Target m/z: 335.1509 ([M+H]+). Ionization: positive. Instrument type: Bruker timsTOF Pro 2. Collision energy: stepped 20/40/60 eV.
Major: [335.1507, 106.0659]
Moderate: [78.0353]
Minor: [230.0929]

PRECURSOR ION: C19H19N4O2+
FORMULA: C19H18N4O2
RDBE: 13
SMILES: O=C(Nc1ccn(CCc2ccccn2)n1)C1Cc2ccccc2O1
